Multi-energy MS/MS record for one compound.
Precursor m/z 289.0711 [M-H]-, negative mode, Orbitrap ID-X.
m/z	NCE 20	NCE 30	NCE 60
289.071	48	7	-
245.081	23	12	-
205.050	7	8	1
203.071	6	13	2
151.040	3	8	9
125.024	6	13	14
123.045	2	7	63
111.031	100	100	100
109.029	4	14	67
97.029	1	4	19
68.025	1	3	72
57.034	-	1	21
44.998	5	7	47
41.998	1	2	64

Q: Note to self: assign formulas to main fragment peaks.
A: 245.081 C14H13O4-; 203.071 C12H11O3-; 125.024 C6H5O3-; 123.045 C7H7O2-; 109.029 C6H5O2-; 97.029 C5H5O2-; 57.034 C3H5O-
Q: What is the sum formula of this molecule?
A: C15H14O6
Q: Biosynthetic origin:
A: Shikimates and Phenylpropanoids / Flavonoids / Flavan-3-ols
Q: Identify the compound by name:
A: (+)-catechin
Q: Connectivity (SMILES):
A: Oc1cc(O)c2c(c1)OC(c1ccc(O)c(O)c1)C(O)C2
